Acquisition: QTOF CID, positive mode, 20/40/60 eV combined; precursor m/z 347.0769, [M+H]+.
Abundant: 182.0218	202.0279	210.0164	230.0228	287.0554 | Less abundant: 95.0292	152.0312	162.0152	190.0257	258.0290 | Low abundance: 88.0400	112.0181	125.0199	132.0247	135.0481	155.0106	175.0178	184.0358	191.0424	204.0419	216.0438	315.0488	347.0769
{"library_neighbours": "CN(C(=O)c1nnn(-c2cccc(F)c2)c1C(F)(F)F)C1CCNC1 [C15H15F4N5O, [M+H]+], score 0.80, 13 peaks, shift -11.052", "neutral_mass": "346.0689", "formula": "C13H10F4N4O3", "smiles": "COC(=O)CNC(=O)c1nnn(-c2cccc(F)c2)c1C(F)(F)F"}
